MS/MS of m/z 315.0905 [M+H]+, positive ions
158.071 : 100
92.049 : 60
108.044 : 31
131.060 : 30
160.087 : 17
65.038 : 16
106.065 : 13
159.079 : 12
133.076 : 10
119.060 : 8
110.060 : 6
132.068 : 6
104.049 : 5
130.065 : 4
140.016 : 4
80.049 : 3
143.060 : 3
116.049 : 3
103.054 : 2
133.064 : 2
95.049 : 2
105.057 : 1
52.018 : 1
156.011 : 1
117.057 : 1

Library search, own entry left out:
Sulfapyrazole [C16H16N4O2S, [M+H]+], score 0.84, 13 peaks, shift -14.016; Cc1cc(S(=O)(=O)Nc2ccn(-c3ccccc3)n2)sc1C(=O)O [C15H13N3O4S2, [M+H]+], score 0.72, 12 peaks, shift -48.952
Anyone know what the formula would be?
C15H14N4O2S
Write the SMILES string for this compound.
Nc1ccc(S(=O)(=O)Nc2ccnn2-c2ccccc2)cc1
Common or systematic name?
sulfaphenazole
Instrument:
Orbitrap ID-X
Collision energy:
60% (normalized)
